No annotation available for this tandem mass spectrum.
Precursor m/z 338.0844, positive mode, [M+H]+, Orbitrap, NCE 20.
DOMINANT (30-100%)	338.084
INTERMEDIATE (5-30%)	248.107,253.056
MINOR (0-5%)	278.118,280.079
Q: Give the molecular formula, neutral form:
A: C19H15NO3S
Q: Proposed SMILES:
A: O=C1OCCC1Sc1nc(-c2ccccc2)c(-c2ccccc2)o1
